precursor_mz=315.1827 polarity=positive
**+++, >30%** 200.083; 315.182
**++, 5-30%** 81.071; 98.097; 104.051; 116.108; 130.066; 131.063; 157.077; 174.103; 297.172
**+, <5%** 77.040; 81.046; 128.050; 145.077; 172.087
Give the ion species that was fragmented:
[M+H]+
Possible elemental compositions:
C15H27N2O3P (-1.6 ppm), C8H24FN8O2P (+3.3 ppm), C17H22N4O2 (+3.7 ppm), C14H23F5N2 (-8.6 ppm); 26 CHNOPSFCl formulas within 10 ppm
Formula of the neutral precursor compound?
C17H22N4O2
Main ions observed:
200.083 C11H10N3O+, 157.077 C10H9N2+, 98.097 C6H12N+
Diagnostic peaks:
77.040 = phenyl
SMILES:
Cc1nn(-c2ccccc2)cc1NC(=O)NC1CCCCC1O
Name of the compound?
1-[(1R,2R)-2-hydroxycyclohexyl]-3-(3-methyl-1-phenyl-1H-pyrazol-4-yl)urea
Instrument:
Bruker timsTOF Pro 2
Which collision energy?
stepped 20/40/60 eV
Collision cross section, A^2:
181.8
